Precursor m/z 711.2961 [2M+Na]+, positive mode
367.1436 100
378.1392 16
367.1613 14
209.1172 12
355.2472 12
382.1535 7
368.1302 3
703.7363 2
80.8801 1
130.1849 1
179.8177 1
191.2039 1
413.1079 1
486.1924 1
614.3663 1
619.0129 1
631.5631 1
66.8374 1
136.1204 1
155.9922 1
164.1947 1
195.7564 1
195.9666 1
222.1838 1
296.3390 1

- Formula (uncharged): C19H21FN2O3
- Which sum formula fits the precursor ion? C38H42F2N4NaO6+
- Total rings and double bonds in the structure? 10
- What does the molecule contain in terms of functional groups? amide, alcohol, benzene ring, pyridine, piperidine, aryl fluoride
- SMILES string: C1CC(Oc2ncccc2F)CCN1C(=O)C(O)Cc1ccccc1
- Which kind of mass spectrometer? Bruker timsTOF Pro 2
- Which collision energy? 20/40/60 eV combined
- Collision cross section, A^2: 269.0
